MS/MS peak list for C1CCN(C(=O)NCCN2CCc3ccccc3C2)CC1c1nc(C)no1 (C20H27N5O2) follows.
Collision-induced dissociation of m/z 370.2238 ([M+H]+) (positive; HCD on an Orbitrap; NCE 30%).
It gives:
{119.085, 3}, {168.113, 10}, {203.118, 100}, {237.135, 13}
